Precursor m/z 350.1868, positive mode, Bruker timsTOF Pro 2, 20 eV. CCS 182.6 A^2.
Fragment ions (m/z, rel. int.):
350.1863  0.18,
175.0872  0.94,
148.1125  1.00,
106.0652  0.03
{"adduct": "[M+H]+", "formula": "C21H23N3O2", "groups": "amide, lactam, aniline nitrogen, benzene ring", "smiles": "CC1CCc2ccccc2N1C(=O)CNc1ccc2c(c1)C(=O)NCC2"}
